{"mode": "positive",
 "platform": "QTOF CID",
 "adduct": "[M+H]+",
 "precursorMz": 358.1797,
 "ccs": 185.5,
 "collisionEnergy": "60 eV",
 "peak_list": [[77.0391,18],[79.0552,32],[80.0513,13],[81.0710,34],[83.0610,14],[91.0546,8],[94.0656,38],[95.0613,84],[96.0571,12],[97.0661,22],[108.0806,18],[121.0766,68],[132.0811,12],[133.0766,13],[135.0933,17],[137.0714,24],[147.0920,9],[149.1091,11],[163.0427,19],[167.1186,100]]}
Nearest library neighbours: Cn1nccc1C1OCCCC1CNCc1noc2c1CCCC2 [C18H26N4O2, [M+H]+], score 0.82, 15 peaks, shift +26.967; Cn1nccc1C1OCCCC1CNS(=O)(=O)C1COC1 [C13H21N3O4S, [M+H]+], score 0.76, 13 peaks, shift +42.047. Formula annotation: C16H27N3O4S. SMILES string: Cn1nccc1C1OCCCC1CNS(=O)(=O)CC1CCOCC1. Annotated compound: N-{[(2R,3S)-2-(1-methyl-1H-pyrazol-5-yl)oxan-3-yl]methyl}-1-(oxan-4-yl)methanesulfonamide.
